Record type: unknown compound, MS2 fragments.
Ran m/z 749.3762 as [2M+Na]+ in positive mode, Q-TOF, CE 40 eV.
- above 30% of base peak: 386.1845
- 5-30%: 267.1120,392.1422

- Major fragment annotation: 386.1845 C22H25N3NaO2+; 267.1120 C16H15N2O2+
- What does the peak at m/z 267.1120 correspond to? C16H15N2O2+
- State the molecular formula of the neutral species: C22H25N3O2
- Detected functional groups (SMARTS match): amide, lactam, aniline nitrogen, benzene ring
- Connectivity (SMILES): CC1CC(C(=O)Nc2ccccc2CN2CCc3ccccc32)CC(=O)N1
